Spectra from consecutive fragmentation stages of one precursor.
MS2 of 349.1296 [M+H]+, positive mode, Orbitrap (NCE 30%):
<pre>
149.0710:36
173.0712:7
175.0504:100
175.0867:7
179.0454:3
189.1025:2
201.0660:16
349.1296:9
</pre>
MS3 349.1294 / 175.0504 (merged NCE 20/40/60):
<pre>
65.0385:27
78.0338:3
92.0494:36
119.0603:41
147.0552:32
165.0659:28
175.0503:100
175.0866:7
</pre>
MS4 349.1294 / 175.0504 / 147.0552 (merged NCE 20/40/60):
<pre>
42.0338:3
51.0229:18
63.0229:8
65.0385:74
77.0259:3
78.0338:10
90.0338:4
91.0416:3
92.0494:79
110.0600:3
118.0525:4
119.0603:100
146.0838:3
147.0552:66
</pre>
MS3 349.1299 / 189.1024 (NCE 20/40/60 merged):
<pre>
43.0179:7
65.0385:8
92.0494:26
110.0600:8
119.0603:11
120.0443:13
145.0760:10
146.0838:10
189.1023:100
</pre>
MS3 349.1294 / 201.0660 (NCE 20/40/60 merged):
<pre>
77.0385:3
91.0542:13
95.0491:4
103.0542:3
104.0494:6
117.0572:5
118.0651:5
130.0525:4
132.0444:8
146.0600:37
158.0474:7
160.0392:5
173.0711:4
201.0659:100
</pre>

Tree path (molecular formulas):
C19H17N4O3+, minus C10H10N2O gives C9H7N2O2+, minus CO gives C8H7N2O+
C19H17N4O3+, minus C8H8N2O gives C11H9N2O2+
What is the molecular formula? C19H16N4O3. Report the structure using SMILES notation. c12cc(C(=O)Nc3ccc(C)c(-c4ncco4)c3)ccc1[nH]c(=O)n2C.
